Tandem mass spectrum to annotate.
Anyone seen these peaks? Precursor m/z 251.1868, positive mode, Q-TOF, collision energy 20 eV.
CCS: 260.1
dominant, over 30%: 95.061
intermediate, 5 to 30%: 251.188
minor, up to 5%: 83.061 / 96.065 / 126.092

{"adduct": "[M+H]+", "formula": "C13H22N4O", "smiles": "Cn1cncc1CNCC1CN(C2CC2)CCO1"}
